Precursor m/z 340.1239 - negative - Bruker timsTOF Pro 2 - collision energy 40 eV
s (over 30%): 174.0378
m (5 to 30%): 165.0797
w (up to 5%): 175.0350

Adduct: [M-H]-
Neutral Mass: 341.1310
Formula: C17H19N5OS
Fragments: 174.0378 C10H8NS-; 165.0797 C7H9N4O-
Groups: amide, benzene ring, thiazole
Smiles: N(C(=O)c1cnc(Cc2ccccc2)s1)c1nc(C(C)C)nn1C
Name: 2-benzyl-N-[1-methyl-3-(propan-2-yl)-1H-1,2,4-triazol-5-yl]-1,3-thiazole-5-carboxamide
